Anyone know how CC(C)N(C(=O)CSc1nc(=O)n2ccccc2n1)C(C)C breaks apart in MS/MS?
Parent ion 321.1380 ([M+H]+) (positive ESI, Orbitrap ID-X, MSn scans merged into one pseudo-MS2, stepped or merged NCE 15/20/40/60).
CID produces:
56.0130: I = 0.48
58.0648: I = 0.02
78.0337: I = 0.13
85.9693: I = 0.07
96.0442: I = 0.51
102.1274: I = 0.08
120.0554: I = 0.08
121.0394: I = 0.02
132.0554: I = 0.14
146.0348: I = 0.10
192.0225: I = 0.59
220.0175: I = 1.00
252.0620: I = 0.03
321.1375: I = 0.18
